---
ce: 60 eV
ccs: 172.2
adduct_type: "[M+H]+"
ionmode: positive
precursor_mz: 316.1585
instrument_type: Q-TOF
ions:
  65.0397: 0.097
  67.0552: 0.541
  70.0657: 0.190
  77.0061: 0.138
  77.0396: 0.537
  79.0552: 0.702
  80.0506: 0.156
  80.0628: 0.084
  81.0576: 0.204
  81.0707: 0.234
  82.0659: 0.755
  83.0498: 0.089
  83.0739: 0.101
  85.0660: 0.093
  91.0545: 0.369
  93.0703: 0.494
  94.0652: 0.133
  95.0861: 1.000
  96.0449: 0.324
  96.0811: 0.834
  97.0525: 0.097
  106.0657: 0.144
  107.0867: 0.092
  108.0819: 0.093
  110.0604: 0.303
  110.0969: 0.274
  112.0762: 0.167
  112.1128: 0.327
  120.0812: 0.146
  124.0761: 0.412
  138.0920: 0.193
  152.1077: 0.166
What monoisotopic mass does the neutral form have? 315.1504. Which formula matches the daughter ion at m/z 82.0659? C5H8N+. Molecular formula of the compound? C15H25NO4S. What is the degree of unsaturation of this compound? 4. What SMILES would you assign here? CC(C(=O)NCC1(C2CC2)CC1)S(=O)(=O)C1CCOCC1.
